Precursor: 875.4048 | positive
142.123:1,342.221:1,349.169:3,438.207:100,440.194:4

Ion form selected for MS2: [2M+H]+
MONOISOTOPIC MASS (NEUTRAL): 437.1984
Best-fit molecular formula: C21H31N3O5S
Proper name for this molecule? 3-(diethylsulfamoyl)-N-(2-{octahydro-1H-pyrano[4,3-b]pyridin-1-yl}-2-oxoethyl)benzamide
SMILES: N(CC(=O)N1CCCC2COCCC21)C(=O)c1cccc(S(=O)(=O)N(CC)CC)c1
MS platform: Bruker timsTOF Pro 2
Collision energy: 20 eV
Collision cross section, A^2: 287.9
